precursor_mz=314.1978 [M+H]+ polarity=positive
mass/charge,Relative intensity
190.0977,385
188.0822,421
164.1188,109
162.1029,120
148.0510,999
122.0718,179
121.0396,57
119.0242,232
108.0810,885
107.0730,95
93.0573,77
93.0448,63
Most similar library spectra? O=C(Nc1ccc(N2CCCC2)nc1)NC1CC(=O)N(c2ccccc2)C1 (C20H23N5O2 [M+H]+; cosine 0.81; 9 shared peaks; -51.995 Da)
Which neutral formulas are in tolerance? C17H23N5O (+0.8 ppm), C13H28FNO6 (+1.5 ppm), C17H31NS2 (+2.3 ppm), C14H24FN5O2 (-2.8 ppm), C17H28FNOS (+9.5 ppm); 18 CHNOPSFCl formulas within 10 ppm
MolecularFormula: C17H23N5O
What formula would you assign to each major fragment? 190.0977 C10H12N3O+; 188.0822 C10H10N3O+; 148.0510 C7H6N3O+; 119.0242 C6H3N2O+; 108.0810 C7H10N+
SMILES: Cc1ccc(CNC(=O)Nc2ccc(N3CCCC3)nc2)n1C
What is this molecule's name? 3-[(1,5-dimethyl-1H-pyrrol-2-yl)methyl]-1-[6-(pyrrolidin-1-yl)pyridin-3-yl]urea
Which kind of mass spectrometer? Bruker timsTOF Pro 2
CE: 60 eV
Collision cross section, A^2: 181.4
